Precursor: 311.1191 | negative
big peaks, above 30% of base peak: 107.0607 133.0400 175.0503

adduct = [M-H]-
formula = C18H17FN2O2
precursor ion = C18H16FN2O2-
fragments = 175.0503 C9H7N2O2-, 133.0400 C7H5N2O-, 107.0607 C6H7N2-
rdbe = 11
smiles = CC(=O)Nc1cccc(NC(=O)C2(c3ccc(F)cc3)CC2)c1
instrument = Orbitrap ID-X
collision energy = NCE 60
